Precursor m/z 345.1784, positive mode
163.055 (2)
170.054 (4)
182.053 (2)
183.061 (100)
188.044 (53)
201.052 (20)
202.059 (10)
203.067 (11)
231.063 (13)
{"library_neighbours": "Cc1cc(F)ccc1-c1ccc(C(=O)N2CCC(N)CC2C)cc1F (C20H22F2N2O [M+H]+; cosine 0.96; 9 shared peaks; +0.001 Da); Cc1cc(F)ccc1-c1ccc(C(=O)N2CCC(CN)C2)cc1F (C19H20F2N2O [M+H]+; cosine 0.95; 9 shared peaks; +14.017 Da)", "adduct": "[M+H]+", "candidate_formulas": "C15H28N4OS2 (+1.9 ppm), C20H22F2N2O (+3.2 ppm), C19H24N2O4 (-7.2 ppm), C13H28O10 (+8.4 ppm), C12H24N8O2S (-9.2 ppm); 47 CHNOPSFCl formulas within 10 ppm", "formula": "C20H22F2N2O", "fragments": "231.063 C14H9F2O+, 203.067 C13H9F2+, 202.059 C13H8F2+, 201.052 C13H7F2+, 188.044 C12H6F2+", "smiles": "CNCC1CCN(C(=O)c2ccc(-c3ccc(F)cc3C)c(F)c2)C1", "instrument": "Bruker timsTOF Pro 2", "collision_energy": "60 eV", "ccs": "190.5"}
